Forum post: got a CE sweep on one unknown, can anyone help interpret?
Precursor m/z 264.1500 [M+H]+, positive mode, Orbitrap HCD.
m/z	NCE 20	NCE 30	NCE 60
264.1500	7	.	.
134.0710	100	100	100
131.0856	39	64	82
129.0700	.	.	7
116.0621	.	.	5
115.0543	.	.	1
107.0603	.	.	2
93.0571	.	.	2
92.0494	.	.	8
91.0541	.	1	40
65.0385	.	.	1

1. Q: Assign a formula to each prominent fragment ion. 134.0710 C7H8N3+; 131.0856 C10H11+; 91.0541 C7H7+
2. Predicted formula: C17H17N3
3. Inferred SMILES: c1ccc2c(c1)CCCC2Nc1nc2ccccc2[nH]1
